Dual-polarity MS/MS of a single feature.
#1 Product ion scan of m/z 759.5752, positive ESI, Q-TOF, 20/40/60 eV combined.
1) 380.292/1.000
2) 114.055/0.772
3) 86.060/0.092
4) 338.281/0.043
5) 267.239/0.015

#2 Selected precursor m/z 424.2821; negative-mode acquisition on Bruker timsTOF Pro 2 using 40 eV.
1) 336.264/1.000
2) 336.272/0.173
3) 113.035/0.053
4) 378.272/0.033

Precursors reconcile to 379.2840 from 759.5752 as [2M+H]+; 379.2839 from 424.2821 as [M+HCOO]-.
{"formula": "C21H37N3O3", "fragments": "from the [M+HCOO]- precursor, 336.264 C19H34N3O2-, 113.035 C4H5N2O2-", "smiles": "C(NC(=O)CN(C)C(C)=O)C1CCC(CNC(=O)C2CCC(C)CC2)CC1"}
